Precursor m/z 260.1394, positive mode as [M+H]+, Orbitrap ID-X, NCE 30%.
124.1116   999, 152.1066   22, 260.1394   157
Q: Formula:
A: C14H17N3O2
Q: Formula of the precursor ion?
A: C14H18N3O2+
Q: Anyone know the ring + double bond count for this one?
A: 8
Q: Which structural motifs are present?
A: secondary amine, pyrrolidine, furan
Q: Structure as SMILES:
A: c1cc(-c2noc(C34CCCCC3NCC4)n2)co1
